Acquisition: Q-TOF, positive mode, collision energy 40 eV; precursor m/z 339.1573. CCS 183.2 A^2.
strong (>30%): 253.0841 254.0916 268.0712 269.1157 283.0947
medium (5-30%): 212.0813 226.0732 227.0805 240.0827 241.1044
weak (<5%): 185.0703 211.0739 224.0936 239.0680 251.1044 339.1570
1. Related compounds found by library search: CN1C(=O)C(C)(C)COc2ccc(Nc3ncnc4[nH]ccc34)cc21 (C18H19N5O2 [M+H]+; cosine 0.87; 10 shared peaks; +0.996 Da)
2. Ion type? [M+H]+
3. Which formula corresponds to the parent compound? C17H18N6O2
4. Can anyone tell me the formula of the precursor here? C17H19N6O2+
5. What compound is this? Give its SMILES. CN1C(=O)C(C)(C)COc2ccc(Nc3ncnc4[nH]ncc34)cc21
6. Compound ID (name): 3,3,5-trimethyl-7-({1H-pyrazolo[3,4-d]pyrimidin-4-yl}amino)-2,3,4,5-tetrahydro-1,5-benzoxazepin-4-one
